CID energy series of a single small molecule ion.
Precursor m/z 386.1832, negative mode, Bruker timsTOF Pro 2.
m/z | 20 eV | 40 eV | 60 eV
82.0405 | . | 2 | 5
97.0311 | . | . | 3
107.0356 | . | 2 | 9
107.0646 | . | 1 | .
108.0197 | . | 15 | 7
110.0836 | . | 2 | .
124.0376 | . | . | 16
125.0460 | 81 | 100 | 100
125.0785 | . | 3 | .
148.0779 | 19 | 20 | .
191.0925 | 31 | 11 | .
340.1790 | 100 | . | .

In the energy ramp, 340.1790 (C18H22N5O2-) starts as the base peak and 125.0460 (C4H5N4O-) ends as it.
Q: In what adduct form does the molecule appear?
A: [M+HCOO]-
Q: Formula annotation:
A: C18H23N5O2
Q: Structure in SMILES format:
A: N1(C(=O)c2ccccc2CC)CCC(n2cnc(C(N)=O)c2N)CC1
